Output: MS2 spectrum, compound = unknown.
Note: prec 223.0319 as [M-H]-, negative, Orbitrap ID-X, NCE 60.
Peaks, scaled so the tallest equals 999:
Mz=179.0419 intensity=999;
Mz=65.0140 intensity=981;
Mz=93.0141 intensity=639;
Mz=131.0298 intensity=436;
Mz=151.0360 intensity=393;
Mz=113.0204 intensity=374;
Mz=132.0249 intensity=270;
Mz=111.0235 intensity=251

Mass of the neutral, [M-H]- basis: 223.0319 + 1.0073 = 224.0392 Da
A 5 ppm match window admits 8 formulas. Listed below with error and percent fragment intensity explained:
C5H7ClF2N6 +1.3 ppm, 59%
C10H6F2N2O2 -2.5 ppm, 100%
C13H5FN2O +2.6 ppm, 59%
C5H12N4O2S2 -4.4 ppm, 61%
Peak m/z 93.0141 is consistent with C6H2F-, a subformula of C10H6F2N2O2 but not of C5H12N4O2S2.
Record: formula C10H6F2N2O2; mass accuracy -2.5 ppm; RDBE 8; chosen by fragment support.
Annotated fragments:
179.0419 C9H5F2N2-, loss of carbon dioxide (CO2)
113.0204 C6H3F2-, loss of C4H2N2O2
93.0141 C6H2F-, loss of C4H3FN2O2
65.0140 C3HN2-, loss of C7H4F2O2
The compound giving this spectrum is 3-(2,6-difluorophenyl)-1H-pyrazole-4-carboxylic acid, C10H6F2N2O2, SMILES c1(F)cccc(F)c1-c1[nH]ncc1C(=O)O.
Isomers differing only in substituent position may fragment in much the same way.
